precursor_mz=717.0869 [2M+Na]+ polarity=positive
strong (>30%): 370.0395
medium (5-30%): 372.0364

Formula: C16H14ClN3O2S
Instrument: Bruker timsTOF Pro 2
Collision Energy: 20 eV
Ccs: 237.9
